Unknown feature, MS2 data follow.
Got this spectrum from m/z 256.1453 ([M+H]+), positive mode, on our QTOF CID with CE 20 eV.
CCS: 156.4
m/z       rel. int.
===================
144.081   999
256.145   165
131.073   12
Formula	C15H17N3O
Smiles	Cc1cn(CC(=O)N(C)CCC#N)c2ccccc12
